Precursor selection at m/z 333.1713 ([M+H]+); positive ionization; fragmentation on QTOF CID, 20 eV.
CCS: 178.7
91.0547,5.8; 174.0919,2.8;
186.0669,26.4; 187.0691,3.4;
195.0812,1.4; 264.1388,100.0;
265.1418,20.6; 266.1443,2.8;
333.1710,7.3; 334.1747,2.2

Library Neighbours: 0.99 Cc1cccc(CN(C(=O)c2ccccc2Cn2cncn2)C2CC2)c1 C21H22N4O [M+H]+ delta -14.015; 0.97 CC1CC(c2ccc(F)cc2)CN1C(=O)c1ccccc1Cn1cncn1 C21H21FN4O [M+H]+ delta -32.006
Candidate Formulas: C20H20N4O (+0.9 ppm), C17H26F2O2S (+5.6 ppm), C14H24F4O4 (+8.9 ppm), C12H21FN6O4 (+9.6 ppm); 41 CHNOPSFCl formulas within 10 ppm
Formula: C20H20N4O
Fragments: 264.1388 C18H18NO+; 186.0669 C10H8N3O+; 91.0547 C7H7+
Diagnostic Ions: 91.0547 = benzyl/tropylium
Groups: amide, benzene ring
Smiles: O=C(c1ccccc1Cn1cncn1)N(Cc1ccccc1)C1CC1
